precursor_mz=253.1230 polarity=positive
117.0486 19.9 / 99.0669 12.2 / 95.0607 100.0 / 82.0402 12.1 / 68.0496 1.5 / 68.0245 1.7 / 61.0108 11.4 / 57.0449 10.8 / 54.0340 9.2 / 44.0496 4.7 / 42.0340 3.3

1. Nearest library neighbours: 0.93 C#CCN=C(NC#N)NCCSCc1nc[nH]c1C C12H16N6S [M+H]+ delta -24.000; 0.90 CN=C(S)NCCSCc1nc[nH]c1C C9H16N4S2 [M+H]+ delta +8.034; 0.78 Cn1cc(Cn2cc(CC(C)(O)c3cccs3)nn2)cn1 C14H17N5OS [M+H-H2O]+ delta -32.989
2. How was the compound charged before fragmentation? [M+H]+
3. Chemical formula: C10H16N6S
4. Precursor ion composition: C10H17N6S+
5. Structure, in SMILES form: CN=C(NC#N)NCCSCc1nc[nH]c1C
6. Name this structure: cimetidine
7. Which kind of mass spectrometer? Orbitrap ID-X
8. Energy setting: NCE 60%
